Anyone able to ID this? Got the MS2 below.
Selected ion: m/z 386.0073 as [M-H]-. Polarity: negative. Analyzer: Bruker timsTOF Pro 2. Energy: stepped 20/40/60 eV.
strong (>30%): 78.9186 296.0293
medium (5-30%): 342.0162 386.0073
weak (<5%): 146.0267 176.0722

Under [M-H]-, neutral M equals 386.0073 + 1.0073 = 387.0146 Da.
Elemental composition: C15H18BrNO4S, +1.5 ppm, RDBE 7.
With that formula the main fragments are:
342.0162 C14H17BrNO2S-, loss of carbon dioxide (CO2)
296.0293 C13H15BrNO2-, loss of C2H2O2S
78.9186 Br-, loss of C15H17NO4S; bromide
Which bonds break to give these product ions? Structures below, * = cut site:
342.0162 *C1(NC(=O)CCc2ccc(OC)c(Br)c2)CCSC1
So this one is 3-[3-(3-bromo-4-methoxyphenyl)propanamido]thiolane-3-carboxylic acid, C15H18BrNO4S, with SMILES COc1ccc(CCC(=O)NC2(C(=O)O)CCSC2)cc1Br.
